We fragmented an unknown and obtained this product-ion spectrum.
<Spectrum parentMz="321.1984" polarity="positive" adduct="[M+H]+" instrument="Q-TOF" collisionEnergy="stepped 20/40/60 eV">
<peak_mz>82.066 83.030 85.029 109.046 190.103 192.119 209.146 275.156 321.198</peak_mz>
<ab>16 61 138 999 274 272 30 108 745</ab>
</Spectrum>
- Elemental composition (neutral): C18H25FN2O2
- Inferred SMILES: CCOC1CC1C(=O)NC1CCN(Cc2ccc(F)cc2)CC1
- Annotated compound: 2-ethoxy-N-{1-[(4-fluorophenyl)methyl]piperidin-4-yl}cyclopropane-1-carboxamide
